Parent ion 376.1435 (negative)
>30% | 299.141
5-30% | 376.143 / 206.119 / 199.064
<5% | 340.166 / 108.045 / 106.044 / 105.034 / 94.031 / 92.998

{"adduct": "[M-H]-", "neutral_mass": "377.1506", "candidate_formulas": "C19H24ClN3O3 (+0.4 ppm), C16H28Cl2F3NO (+2.0 ppm), C11H25ClFN5O6 (+8.1 ppm), C16H28ClN3O3S (-8.5 ppm); 94 CHNOPSFCl formulas within 10 ppm", "formula": "C19H24ClN3O3", "name": "3-(5-chloro-3-methyl-1,2-oxazol-4-yl)-N-{4-[(diethylcarbamoyl)methyl]phenyl}propanamide", "smiles": "c1(C)noc(Cl)c1CCC(=O)Nc1ccc(CC(=O)N(CC)CC)cc1", "instrument": "Bruker timsTOF Pro 2", "collision_energy": "20/40/60 eV combined", "ccs": "196.6"}
